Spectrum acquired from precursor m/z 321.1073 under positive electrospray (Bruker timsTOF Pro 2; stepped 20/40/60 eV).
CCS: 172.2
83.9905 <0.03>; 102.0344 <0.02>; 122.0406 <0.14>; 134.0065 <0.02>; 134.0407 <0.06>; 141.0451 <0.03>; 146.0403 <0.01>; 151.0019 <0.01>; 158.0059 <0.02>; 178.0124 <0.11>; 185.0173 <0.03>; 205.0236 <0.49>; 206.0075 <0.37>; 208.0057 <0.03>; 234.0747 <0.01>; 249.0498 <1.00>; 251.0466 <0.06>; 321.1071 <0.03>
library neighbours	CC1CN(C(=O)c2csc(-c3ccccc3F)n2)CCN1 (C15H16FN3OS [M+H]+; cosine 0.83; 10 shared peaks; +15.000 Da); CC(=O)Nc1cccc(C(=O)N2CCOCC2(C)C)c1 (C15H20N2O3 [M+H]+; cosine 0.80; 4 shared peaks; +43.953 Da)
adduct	[M+H]+
formula	C16H17FN2O2S
fragments	249.0498 C12H10FN2OS+; 206.0075 C10H5FNOS+; 205.0236 C10H6FN2S+; 185.0173 C10H5N2S+; 178.0124 C9H5FNS+; 83.9905 C3H2NS+
smiles	CC1(C)COCCN1C(=O)c1csc(-c2ccccc2F)n1
